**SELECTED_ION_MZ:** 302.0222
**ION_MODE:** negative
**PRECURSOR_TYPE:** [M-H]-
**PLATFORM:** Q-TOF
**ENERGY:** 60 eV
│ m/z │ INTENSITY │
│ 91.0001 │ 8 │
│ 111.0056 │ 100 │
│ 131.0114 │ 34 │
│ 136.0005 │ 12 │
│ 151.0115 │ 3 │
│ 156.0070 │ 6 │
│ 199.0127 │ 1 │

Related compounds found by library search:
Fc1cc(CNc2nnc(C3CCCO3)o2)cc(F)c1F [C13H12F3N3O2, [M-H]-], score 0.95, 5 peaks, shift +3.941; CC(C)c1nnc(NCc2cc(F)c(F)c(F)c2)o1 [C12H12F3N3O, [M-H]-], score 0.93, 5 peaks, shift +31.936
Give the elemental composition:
C11H8F3N3O2S
MS2 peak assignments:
156.0070 C7HF3N-, 131.0114 C6H2F3-, 111.0056 C6HF2-
Write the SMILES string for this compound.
COCc1nsc(NC(=O)c2cc(F)c(F)cc2F)n1
